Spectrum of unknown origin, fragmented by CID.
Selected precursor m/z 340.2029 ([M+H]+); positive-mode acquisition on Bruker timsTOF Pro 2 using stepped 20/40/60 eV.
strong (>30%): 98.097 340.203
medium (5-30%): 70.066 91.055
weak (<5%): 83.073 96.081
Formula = C20H25N3O2
Smiles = CN1CCC(N(C)C(=O)c2ccnc(OCc3ccccc3)c2)CC1
